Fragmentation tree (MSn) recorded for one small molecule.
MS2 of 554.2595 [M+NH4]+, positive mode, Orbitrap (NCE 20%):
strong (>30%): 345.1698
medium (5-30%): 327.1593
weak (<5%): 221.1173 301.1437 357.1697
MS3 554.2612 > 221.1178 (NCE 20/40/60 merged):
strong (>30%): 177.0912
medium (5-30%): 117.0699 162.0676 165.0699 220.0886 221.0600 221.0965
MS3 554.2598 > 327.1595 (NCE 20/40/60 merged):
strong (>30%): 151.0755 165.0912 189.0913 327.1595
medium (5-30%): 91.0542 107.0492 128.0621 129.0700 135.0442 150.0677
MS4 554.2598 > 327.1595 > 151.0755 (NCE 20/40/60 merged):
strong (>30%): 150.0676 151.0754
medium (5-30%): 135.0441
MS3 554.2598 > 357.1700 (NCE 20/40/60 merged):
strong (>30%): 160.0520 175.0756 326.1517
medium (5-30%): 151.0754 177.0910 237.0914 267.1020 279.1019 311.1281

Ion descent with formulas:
C27H40NO11+ -(C14H23NO8)-> C13H17O3+
C27H40NO11+ -(C7H17NO7)-> C20H23O4+ -(C11H12O2)-> C9H11O2+
C27H40NO11+ -(C6H15NO6)-> C21H25O5+
FORMULA	C27H36O11
SMILES	c1(C2Oc3c(OC)cc(CCCO)cc3C2COC2OC(CO)C(O)C(O)C2O)ccc(OC)c(OC)c1
